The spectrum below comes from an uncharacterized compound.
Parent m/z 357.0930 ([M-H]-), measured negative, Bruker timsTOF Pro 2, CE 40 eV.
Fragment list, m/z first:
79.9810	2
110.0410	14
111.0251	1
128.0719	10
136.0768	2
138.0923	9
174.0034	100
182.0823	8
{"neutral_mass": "358.0999", "fragments": "182.0823 C9H12NO3-, 174.0034 C6H5FNO2S-, 138.0923 C8H12NO-, 128.0719 C6H10NO2-", "formula": "C15H19FN2O5S", "smiles": "N(C(=O)CCNS(=O)(=O)c1ccc(F)cc1)C(CC1CC1)C(=O)O", "name": "3-cyclopropyl-2-[3-(4-fluorobenzenesulfonamido)propanamido]propanoic acid"}
